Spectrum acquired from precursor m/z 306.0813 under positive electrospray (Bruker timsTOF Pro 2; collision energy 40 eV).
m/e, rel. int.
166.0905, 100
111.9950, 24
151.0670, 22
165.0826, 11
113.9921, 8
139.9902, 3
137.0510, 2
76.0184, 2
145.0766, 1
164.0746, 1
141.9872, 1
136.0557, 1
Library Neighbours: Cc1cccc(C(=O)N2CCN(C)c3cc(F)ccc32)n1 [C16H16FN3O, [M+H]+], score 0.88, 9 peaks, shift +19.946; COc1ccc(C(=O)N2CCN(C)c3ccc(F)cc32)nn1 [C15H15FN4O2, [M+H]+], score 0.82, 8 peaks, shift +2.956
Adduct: [M+H]+
Neutral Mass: 305.0731
Formula: C15H13ClFN3O
Precursor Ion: C15H14ClFN3O+
Smiles: CN1CCN(C(=O)c2ccc(Cl)cn2)c2ccc(F)cc21
